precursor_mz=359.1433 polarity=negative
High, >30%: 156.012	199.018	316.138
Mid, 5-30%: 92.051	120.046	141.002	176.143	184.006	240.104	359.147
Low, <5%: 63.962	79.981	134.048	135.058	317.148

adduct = [M-H]-
formula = C19H24N2O3S
fragments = 316.138 C18H22NO2S-, 199.018 C7H7N2O3S-, 156.012 C6H6NO2S-
neutral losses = CHNO (isocyanic acid) to 316.138
smiles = CC(C)C(CNS(=O)(=O)c1cccc(C(N)=O)c1)Cc1ccccc1
instrument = Bruker timsTOF Pro 2
collision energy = 40 eV
ccs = 188.3
